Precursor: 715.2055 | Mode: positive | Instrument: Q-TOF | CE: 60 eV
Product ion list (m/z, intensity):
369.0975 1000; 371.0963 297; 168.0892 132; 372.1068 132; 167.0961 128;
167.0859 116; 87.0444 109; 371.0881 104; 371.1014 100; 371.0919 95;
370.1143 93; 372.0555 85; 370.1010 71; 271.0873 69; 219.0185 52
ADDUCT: [2M+Na]+
FORMULA: C18H19ClN2O3
SMILES: CN(CC(=O)NCc1ccc2c(c1)OCO2)Cc1ccc(Cl)cc1
